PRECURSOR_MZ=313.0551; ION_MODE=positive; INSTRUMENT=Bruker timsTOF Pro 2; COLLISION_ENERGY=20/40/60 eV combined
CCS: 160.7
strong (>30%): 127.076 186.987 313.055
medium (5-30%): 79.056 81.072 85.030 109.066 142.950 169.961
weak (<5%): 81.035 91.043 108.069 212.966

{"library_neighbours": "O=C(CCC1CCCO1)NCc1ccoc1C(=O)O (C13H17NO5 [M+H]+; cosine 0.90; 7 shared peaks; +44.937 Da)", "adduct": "[M+H]+", "formula": "C13H17BrN2O2", "fragments": "186.987 C6H8BrN2+; 169.961 C6H5BrN+; 127.076 C7H11O2+; 109.066 C7H9O+; 108.069 C6H8N2+; 85.030 C4H5O2+; 81.072 C6H9+; 79.056 C6H7+", "smiles": "Cc1nc(NC(=O)CCC2CCCO2)ccc1Br"}
